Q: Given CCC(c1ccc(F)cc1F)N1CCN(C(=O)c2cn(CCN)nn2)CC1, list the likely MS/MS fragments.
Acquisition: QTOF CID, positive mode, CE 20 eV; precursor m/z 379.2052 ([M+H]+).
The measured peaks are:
87.0924 / 13 C4H11N2+
111.0559 / 35 C5H7N2O+
113.0717 / 2 C5H9N2O+
127.0357 / 17 C7H5F2+
137.0722 / 2
155.0671 / 29 C9H9F2+
182.1046 / 4 C7H12N5O+
225.1466 / 100 C9H17N6O+
379.2063 / 22 C18H25F2N6O+
